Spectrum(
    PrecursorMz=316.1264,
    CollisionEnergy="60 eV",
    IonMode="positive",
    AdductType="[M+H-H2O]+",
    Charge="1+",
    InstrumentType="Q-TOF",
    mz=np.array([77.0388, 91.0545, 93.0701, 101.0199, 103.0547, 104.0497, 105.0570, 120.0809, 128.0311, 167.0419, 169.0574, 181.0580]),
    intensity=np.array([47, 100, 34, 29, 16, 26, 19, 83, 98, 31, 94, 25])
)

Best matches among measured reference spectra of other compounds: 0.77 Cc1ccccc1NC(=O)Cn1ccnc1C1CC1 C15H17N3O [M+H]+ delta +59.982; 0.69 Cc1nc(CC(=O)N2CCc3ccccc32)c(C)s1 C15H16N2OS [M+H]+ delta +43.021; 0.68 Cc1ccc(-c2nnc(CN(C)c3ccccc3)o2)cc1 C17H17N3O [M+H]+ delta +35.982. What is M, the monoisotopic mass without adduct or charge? 333.1289. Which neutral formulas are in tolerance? C20H19N3S (-0.8 ppm), C11H25ClFN3O3S (+2.3 ppm), C17H17F2N3O2 (+2.4 ppm), C15H22F2NO3P (-2.5 ppm), C16H22ClF2NO2 (-3.1 ppm); 54 CHNOPSFCl formulas within 10 ppm. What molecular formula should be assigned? C17H17F2N3O2. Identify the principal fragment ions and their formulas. 169.0574 C8H7F2N2+; 167.0419 C8H5F2N2+; 128.0311 C6H4F2N+; 120.0809 C8H10N+; 104.0497 C7H6N+; 93.0701 C7H9+; 91.0545 C7H7+; 77.0388 C6H5+. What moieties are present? amide; aniline nitrogen; benzene ring; aryl fluoride. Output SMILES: CC(=O)Nc1cc(F)c(F)cc1NCC(=O)Nc1ccc(C)cc1.
